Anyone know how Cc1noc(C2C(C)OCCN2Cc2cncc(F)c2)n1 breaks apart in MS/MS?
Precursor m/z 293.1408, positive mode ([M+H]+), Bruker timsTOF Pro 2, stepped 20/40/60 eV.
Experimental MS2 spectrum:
Masse 83.029 Int. 0.11
Masse 90.034 Int. 0.04
Masse 92.050 Int. 0.04
Masse 98.041 Int. 0.03
Masse 98.060 Int. 0.02
Masse 110.041 Int. 0.54
Masse 112.056 Int. 0.33
Masse 209.109 Int. 1.00
